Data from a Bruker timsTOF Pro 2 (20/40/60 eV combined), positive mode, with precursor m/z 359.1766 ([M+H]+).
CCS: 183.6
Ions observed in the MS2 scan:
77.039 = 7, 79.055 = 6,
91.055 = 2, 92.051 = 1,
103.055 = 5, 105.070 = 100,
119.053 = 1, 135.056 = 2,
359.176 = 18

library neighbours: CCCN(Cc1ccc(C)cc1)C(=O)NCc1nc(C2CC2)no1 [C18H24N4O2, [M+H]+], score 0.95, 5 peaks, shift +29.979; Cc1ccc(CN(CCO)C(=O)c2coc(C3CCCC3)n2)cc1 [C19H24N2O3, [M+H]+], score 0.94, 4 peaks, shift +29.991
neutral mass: 358.1681
candidate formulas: C12H25ClF2N6O2 (-0.7 ppm), C21H27O3P (-1.3 ppm), C23H22N2O2 (+3.3 ppm), C11H28FN6O2PS (-6.4 ppm); 64 CHNOPSFCl formulas within 10 ppm
formula: C23H22N2O2
precursor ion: C23H23N2O2+
fragments: 105.070 C8H9+, 79.055 C6H7+, 77.039 C6H5+
diagnostic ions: 77.039 = phenyl
smiles: Cc1ccccc1CN(Cc1ccccn1)C(=O)C1Cc2ccccc2O1
